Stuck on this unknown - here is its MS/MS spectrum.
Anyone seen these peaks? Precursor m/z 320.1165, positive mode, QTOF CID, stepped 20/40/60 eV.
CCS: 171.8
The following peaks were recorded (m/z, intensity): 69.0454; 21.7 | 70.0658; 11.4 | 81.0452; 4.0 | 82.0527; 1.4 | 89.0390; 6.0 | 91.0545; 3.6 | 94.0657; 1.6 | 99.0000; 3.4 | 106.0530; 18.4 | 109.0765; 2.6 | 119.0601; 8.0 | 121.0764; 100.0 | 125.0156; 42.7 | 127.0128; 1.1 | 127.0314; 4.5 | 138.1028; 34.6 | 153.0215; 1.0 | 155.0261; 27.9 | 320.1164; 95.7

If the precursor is [M+H]+, then M = 320.1165 - 1.0073 = 319.1092 Da.
56 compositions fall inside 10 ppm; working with C16H18ClN3O2 (+1.5 ppm; RDBE 9).
Here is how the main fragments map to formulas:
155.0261 C8H8ClO+, loss of C8H11N3O
138.1028 C7H12N3+, loss of C9H7ClO2
125.0156 C7H6Cl+, loss of C9H13N3O2; chlorobenzyl
121.0764 C7H9N2+, loss of C9H10ClNO2
106.0530 C6H6N2+, loss of C10H13ClNO2
70.0658 C4H8N+, loss of C12H11ClN2O2; pyrrolinium (proline/pyrrolidine immonium)
69.0454 C3H5N2+, loss of C13H14ClNO2
In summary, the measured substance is [nH]1ccnc1C1CCCN1C(=O)Cc1c(Cl)cccc1OC, of composition C16H18ClN3O2.
